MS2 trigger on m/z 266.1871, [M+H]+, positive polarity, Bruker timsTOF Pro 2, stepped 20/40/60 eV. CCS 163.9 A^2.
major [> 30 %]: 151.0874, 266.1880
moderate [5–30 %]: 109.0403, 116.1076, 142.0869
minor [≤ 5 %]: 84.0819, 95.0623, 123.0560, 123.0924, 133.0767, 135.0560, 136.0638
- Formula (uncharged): C14H23N3O2
- Deduced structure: COC1CCCN(C(=O)c2c(C)n[nH]c2C(C)C)C1
